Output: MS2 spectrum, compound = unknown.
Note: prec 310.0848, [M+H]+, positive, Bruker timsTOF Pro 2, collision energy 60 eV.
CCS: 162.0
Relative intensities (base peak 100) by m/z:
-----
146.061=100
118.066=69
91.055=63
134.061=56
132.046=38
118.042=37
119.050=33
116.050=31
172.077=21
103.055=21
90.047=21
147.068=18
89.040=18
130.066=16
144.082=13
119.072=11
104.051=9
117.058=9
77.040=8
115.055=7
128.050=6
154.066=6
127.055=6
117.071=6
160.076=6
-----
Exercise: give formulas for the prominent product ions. 172.077 C11H10NO+; 146.061 C9H8NO+; 134.061 C8H8NO+; 132.046 C8H6NO+; 119.050 C8H7O+; 118.066 C8H8N+; 116.050 C8H6N+; 91.055 C7H7+. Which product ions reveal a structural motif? 91.055 = benzyl/tropylium. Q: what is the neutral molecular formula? C15H16ClNO4. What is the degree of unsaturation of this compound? 8. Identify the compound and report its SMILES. C=C(Cl)COC(=O)C(C)(O)CN1Cc2ccccc2C1=O. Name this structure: 2-chloroprop-2-en-1-yl 2-hydroxy-2-methyl-3-(1-oxo-2,3-dihydro-1H-isoindol-2-yl)propanoate.
